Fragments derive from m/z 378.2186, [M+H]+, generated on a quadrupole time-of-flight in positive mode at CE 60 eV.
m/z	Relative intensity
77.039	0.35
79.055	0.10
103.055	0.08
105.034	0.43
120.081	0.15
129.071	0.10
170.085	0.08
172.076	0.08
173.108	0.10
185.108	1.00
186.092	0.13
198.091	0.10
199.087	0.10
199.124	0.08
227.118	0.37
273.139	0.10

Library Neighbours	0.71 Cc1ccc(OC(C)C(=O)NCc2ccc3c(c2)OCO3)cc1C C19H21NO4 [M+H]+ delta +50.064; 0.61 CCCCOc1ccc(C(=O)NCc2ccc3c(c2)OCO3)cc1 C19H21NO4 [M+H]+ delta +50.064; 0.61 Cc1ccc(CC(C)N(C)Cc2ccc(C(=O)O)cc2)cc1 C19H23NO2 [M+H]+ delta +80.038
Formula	C23H27N3O2
Smiles	Cc1cc(CN(C)C)cc(NC(=O)CCCc2ncc(-c3ccccc3)o2)c1
